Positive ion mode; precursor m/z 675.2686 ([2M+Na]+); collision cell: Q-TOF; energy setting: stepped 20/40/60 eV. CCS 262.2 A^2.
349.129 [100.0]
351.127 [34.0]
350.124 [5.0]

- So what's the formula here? C16H23ClN2O3
- Calculate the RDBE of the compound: 6
